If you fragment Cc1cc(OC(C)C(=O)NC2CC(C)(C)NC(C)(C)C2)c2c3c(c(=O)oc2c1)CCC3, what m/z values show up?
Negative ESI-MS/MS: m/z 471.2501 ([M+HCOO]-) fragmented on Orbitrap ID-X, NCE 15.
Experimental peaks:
44.9976	69
215.0705	16	C13H11O3-
425.2443	100	C25H33N2O4-
471.2504	10
